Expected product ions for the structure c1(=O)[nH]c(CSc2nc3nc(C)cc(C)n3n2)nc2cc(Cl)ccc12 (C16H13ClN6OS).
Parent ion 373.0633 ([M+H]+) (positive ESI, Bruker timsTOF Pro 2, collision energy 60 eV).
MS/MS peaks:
181.0172 | 100 / 163.9903 | 40 C8H3ClNO+ / 224.9896 | 34 C9H6ClN2OS+ / 166.0062 | 26 / 154.0061 | 19 / 149.0829 | 19 C7H9N4+ / 138.0109 | 18 / 163.0064 | 17 C8H4ClN2+ / 107.0607 | 13 / 134.0717 | 12 / 110.9999 | 10 / 126.0112 | 6 / 164.0040 | 5 / 135.9953 | 5 / 108.0682 | 4
Ion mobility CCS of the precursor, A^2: 183.0
